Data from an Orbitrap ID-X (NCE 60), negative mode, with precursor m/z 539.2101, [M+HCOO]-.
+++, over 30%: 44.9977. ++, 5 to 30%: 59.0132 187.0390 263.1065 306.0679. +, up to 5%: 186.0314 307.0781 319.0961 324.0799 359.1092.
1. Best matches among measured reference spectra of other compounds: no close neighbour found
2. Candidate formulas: C26H32F2O7 (+0.6 ppm), C25H30F4N4S (-1.7 ppm), C18H39O13P (-1.9 ppm), C23H40Cl2N2O3S (-3.6 ppm); 150 CHNOPSFCl formulas within 5 ppm
3. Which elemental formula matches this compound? C26H32F2O7
4. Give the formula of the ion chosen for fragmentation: C27H33F2O9-
5. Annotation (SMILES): C12CC(F)C3=CC(=O)C=CC3(C)C1(F)C(O)CC1(C)C2CC2OC(C)(C)OC21C(=O)COC(C)=O
6. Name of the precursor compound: fluocinonide
